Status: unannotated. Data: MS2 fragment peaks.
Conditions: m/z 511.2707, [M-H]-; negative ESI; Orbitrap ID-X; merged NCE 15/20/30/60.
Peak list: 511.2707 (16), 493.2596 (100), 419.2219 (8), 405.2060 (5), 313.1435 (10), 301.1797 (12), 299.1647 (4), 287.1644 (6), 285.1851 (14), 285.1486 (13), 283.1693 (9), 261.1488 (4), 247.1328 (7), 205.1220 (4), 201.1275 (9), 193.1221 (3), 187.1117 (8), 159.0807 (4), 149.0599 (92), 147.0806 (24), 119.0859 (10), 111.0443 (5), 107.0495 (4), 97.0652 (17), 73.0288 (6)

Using [M-H]-, the arithmetic 511.2707 + 1.0073 gives 512.2780 Da for M.
5 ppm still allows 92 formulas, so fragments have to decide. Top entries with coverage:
C23H40N6O5S -0.2 ppm, 100%
C21H34F2N10O3 -0.7 ppm, 100%
C30H40O7 +1.1 ppm, 100%
C31H36N4O3 -1.5 ppm, 100%
Rather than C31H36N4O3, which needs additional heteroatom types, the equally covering C30H40O7 is selected (+1.1 ppm, RDBE 11).
Top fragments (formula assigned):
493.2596 C30H37O6-, loss of water (H2O)
313.1435 C19H21O4-, loss of C11H18O3
301.1797 C19H25O3-, loss of C11H14O4
285.1851 C19H25O2-, loss of C11H14O5
285.1486 C18H21O3-, loss of C12H18O4
149.0599 C9H9O2-, loss of C21H30O5
147.0806 C10H11O-, loss of C20H28O6
119.0859 C9H11-, loss of C21H28O7
97.0652 C6H9O-, loss of C24H30O6
The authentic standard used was Ganoderenic Acid D, C30H40O7, SMILES CC(=CC(=O)CC(C)C(=O)O)C1CC(=O)C2(C)C3=C(C(=O)CC12C)C1(C)CCC(=O)C(C)(C)C1CC3O.
NP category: Terpenoids / Triterpenoids / Lanostane, Tirucallane and Euphane triterpenoids
Most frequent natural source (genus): Ganoderma
